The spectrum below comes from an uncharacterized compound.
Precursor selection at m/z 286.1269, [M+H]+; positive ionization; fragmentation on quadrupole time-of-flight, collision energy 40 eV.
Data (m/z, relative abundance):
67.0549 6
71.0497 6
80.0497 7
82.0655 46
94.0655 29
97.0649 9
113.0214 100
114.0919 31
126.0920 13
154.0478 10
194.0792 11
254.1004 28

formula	C11H18F3NO4
smiles	COCC1CC(OC)CN1C(=O)COCC(F)(F)F
